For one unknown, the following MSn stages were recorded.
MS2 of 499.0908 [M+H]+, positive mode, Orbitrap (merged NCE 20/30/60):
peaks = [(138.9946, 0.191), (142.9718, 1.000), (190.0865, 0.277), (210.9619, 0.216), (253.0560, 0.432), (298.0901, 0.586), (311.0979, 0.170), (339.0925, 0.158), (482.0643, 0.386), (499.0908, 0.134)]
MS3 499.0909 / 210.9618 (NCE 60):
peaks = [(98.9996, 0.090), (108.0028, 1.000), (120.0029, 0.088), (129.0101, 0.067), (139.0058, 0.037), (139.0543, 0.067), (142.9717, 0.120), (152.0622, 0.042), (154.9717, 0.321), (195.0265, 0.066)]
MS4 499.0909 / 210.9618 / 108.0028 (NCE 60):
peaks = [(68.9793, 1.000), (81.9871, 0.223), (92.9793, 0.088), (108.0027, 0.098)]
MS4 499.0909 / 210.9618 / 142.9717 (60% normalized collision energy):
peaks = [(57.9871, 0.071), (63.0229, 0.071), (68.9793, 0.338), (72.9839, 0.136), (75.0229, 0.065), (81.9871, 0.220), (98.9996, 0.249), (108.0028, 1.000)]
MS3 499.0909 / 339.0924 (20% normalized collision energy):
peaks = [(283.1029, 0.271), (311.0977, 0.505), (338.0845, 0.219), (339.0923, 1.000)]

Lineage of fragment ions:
C25H24ClN2O3S2+, minus C16H20N2OS gives C9H4ClO2S+, minus C3ClO2 gives C6H4S+
C25H24ClN2O3S2+, minus C16H20N2OS gives C9H4ClO2S+, minus C3O2 gives C6H4ClS+
Neutral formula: C25H23ClN2O3S2. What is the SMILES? O=C1CC(c2ccc(N3CCOCC3)cc2)(c2ccsc2)NC(=O)C1Sc1ccccc1Cl.
